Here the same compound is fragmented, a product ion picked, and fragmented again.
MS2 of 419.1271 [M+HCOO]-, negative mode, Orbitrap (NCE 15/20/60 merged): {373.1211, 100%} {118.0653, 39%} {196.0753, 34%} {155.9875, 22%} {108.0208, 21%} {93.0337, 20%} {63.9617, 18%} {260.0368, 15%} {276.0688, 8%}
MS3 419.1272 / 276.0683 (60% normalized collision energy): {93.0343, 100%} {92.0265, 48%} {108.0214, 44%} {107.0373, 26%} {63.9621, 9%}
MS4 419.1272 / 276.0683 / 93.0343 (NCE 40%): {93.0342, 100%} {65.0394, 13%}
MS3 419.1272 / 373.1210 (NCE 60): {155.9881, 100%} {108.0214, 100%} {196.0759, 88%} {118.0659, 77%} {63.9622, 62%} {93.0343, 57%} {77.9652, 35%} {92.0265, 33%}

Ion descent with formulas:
C20H23N2O6S-, minus CH2O2 gives C19H21N2O4S-
Molecular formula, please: C19H22N2O4S. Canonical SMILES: CC(NS(=O)(=O)c1ccc(OCC(=O)NC2CC2)cc1)c1ccccc1.
